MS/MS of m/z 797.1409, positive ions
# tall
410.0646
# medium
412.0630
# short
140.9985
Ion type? [2M+Na]+
Proposed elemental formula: C17H16F3NO4S
Output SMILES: CN(C(=O)c1ccc(-c2cccc(C(F)(F)F)c2)o1)C1CCS(=O)(=O)C1
MS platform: Bruker timsTOF Pro 2
Energy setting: 60 eV
CCS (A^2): 260.0
